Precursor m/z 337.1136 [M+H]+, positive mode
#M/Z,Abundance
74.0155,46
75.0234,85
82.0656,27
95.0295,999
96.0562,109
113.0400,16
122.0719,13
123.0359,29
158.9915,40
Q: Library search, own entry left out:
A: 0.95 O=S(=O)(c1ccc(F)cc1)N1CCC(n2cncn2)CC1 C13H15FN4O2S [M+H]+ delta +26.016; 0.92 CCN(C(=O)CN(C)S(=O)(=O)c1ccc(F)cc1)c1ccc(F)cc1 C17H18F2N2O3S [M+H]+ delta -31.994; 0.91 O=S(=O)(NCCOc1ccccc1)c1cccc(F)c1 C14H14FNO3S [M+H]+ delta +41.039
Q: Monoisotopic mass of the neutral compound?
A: 336.1056
Q: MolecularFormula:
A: C15H17FN4O2S
Q: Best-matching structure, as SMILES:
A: c1ccc(S(=O)(=O)N2CCC(Nc3cccnn3)CC2)cc1F
Q: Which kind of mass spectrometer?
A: Bruker timsTOF Pro 2
Q: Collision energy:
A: 60 eV
Q: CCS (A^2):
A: 172.9
